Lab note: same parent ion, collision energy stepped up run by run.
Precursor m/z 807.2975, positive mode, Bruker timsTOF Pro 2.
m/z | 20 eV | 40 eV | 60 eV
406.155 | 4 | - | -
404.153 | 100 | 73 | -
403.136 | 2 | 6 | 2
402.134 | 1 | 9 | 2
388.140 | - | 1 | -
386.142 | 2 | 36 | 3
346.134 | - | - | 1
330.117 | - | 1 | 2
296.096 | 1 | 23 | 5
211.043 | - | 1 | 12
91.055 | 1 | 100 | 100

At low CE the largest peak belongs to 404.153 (C21H26NO5S+); by high CE, 91.055 (C7H7+) is largest.
How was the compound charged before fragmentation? [2M+H]+. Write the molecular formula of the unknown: C21H25NO5S. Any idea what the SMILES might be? CC(CN(Cc1ccccc1)C(=O)c1ccc(S(=O)(=O)C(C)C)cc1)C(=O)O. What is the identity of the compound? 3-{N-benzyl-1-[4-(propane-2-sulfonyl)phenyl]formamido}-2-methylpropanoic acid.
